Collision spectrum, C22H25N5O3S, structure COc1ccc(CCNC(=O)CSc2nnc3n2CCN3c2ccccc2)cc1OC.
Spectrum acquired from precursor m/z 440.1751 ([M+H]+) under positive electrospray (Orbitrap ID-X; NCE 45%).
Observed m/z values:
[259.065, 100] C12H11N4OS+
[231.070, 5] C11H11N4S+
[217.054, 5] C10H9N4S+
[189.048, 64]
[187.098, 7] C10H11N4+
[181.065, 6]
[165.091, 8] C10H13O2+
[148.021, 9]
